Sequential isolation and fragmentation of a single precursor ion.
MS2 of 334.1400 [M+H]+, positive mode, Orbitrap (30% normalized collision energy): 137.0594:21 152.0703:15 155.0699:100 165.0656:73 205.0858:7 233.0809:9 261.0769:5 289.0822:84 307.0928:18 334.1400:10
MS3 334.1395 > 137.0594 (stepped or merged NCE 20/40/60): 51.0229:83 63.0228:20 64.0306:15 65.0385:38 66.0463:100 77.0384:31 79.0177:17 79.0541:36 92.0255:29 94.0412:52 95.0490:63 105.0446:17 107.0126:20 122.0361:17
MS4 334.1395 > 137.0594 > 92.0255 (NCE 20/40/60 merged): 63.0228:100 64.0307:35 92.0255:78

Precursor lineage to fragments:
C16H20N3O5+ -(C8H11N3O3)-> C8H9O2+ -(C2H5O)-> C6H4O+
formula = C16H19N3O5
name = 1-(3,4-DIMETHOXYPHENYL)-N-ETHYL-6-METHOXY-4-OXO-1,4-DIHYDROPYRIDAZINE-3-CARBOXAMIDE
smiles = c1cc(-n2nc(C(=O)NCC)c(=O)cc2OC)cc(OC)c1OC
